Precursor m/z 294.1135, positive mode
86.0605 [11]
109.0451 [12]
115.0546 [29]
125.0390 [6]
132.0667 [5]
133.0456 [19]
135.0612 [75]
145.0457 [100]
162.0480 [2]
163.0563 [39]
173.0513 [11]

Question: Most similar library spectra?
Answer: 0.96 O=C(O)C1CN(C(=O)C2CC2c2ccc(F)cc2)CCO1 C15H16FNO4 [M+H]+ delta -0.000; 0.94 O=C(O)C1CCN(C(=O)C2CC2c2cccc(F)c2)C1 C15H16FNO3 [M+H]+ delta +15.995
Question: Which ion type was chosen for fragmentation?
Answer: [M+H]+
Question: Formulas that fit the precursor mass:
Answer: C15H16FNO4 (-0.4 ppm), C10H17ClFN5O2 (+2.5 ppm), C13H24ClNS2 (+8.0 ppm); 30 CHNOPSFCl formulas within 10 ppm
Question: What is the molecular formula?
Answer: C15H16FNO4
Question: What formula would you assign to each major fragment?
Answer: 163.0563 C10H8FO+, 145.0457 C10H6F+, 135.0612 C9H8F+
Question: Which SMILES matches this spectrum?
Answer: O=C(O)C1CN(C(=O)C2CC2c2cccc(F)c2)CCO1
Question: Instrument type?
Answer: Bruker timsTOF Pro 2
Question: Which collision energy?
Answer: 40 eV
Question: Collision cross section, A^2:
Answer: 165.2
